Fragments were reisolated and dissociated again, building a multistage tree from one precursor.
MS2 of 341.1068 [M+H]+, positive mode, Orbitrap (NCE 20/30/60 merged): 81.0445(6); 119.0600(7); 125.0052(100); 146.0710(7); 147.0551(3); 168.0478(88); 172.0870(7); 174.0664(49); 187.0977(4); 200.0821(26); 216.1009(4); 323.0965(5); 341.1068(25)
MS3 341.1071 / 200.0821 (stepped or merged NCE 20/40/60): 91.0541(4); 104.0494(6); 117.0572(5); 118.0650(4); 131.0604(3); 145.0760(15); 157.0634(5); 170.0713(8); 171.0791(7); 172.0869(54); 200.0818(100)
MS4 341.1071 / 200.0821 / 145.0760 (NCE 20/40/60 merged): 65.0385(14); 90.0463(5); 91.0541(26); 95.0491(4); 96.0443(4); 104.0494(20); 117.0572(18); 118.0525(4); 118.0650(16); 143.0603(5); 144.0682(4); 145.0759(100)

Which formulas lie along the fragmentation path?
C17H17N4O2S+, minus C6H7NOS gives C11H10N3O+, minus C2HNO gives C9H9N2+
{"formula": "C17H16N4O2S", "smiles": "Cc1csc(C(=O)NCCn2ccn3nc(-c4ccco4)cc23)c1"}
